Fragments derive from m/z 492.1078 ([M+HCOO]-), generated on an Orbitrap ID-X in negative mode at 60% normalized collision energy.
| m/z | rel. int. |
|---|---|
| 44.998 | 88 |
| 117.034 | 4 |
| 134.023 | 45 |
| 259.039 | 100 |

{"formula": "C23H18ClN5O3", "smiles": "O=C(NCCn1ncc2c(=O)n(Cc3cccc(Cl)c3)cnc21)c1cc2ccccc2o1"}
